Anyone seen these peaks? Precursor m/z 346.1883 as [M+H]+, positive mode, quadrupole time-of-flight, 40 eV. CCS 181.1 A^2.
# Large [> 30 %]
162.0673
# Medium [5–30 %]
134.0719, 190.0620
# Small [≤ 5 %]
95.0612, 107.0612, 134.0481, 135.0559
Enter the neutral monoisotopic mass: 345.1801. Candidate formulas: C16H31Cl2F2N (+2.5 ppm), C17H23N5O3 (+2.7 ppm), C11H25F2N5O5 (-3.9 ppm); 37 CHNOPSFCl formulas within 10 ppm. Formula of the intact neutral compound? C17H23N5O3. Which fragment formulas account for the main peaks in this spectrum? 190.0620 C9H8N3O2+; 162.0673 C8H8N3O+; 135.0559 C7H7N2O+; 134.0719 C7H8N3+. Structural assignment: Cc1nn(CC(=O)NC(=O)NC2CCCCC2C)c(=O)c(C#N)c1C.
